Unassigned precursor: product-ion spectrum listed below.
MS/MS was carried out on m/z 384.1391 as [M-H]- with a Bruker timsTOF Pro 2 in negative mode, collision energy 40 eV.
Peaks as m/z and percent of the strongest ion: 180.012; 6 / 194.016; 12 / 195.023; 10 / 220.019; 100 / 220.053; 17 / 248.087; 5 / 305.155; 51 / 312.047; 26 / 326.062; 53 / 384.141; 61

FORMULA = C20H23N3O3S
SMILES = CC(C)COc1ccc(CNc2ncnc3ccc(S(C)(=O)=O)cc23)cc1
